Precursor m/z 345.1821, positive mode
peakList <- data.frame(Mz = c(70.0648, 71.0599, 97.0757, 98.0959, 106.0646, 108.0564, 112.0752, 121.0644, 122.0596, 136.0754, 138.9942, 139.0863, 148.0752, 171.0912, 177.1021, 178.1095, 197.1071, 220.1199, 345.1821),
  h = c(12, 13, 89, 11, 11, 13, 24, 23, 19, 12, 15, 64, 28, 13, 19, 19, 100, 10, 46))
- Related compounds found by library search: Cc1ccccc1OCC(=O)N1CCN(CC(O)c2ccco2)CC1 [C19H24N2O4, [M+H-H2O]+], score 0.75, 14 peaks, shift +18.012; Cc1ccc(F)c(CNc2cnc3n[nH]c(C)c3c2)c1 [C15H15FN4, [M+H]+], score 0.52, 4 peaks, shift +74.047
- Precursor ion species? [M+H]+
- neutral_monoisotopic_mass: 344.1749
- Formulas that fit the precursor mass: C20H20N6 (-0.4 ppm), C13H30Cl2N4O2 (+0.7 ppm), C17H29O5P (-1.3 ppm), C17H29FN2S2 (-2.3 ppm); 27 CHNOPSFCl formulas within 5 ppm
- So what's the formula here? C20H20N6
- Annotate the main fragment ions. 148.0752 C7H8N4+
- In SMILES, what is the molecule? Cn1c(N2CCC(c3ccc4cccnc4n3)CC2)nc2cccnc21
- Instrument: Orbitrap ID-X
- CE: 45% (normalized)
